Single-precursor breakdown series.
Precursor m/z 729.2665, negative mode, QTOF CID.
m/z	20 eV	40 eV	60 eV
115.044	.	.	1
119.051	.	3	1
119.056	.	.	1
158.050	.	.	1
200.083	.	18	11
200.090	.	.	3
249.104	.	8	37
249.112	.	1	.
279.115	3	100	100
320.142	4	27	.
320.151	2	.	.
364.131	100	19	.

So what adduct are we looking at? [2M-H]-. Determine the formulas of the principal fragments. 364.131 C20H18N3O4-; 320.142 C19H18N3O2-; 200.083 C11H10N3O-. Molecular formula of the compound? C20H19N3O4. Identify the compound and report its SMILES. COc1ccc(CNC(=O)c2ccc(-n3nccc3C)cc2)cc1C(=O)O.
